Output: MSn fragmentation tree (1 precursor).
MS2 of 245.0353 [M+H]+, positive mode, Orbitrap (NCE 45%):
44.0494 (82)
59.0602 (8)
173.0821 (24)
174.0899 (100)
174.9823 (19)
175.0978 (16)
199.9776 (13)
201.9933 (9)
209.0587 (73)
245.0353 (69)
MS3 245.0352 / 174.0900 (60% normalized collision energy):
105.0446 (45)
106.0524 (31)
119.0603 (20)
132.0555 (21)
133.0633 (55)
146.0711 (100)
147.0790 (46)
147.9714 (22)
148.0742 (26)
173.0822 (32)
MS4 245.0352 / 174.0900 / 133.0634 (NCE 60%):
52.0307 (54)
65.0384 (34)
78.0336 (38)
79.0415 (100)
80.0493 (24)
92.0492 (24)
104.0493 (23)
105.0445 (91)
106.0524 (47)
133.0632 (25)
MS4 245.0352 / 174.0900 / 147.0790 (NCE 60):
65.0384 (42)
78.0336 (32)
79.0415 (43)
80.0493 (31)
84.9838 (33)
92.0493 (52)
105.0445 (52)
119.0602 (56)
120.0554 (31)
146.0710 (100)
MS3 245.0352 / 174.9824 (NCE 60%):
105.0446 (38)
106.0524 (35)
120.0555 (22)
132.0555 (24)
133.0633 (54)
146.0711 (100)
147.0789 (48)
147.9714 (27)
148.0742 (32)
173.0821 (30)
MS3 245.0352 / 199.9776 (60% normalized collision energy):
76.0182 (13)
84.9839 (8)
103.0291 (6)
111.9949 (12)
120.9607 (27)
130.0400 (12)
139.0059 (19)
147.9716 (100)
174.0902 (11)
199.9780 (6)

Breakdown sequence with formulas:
C9H11Cl2N4+, minus Cl2H gives C9H10N4+, minus C2H3N gives C7H7N3+
C9H11Cl2N4+, minus Cl2H gives C9H10N4+, minus CHN gives C8H9N3+
C9H11Cl2N4+, minus C3H6N2 gives C6H5Cl2N2+
C9H11Cl2N4+, minus C2H7N gives C7H4Cl2N3+
- From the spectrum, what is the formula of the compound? C9H10Cl2N4
- Molecule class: Benzene and substituted derivatives / Halobenzenes
- Deduced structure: Nc1cc(Cl)c(NC2=NCCN2)c(Cl)c1
- Chemical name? apraclonidine
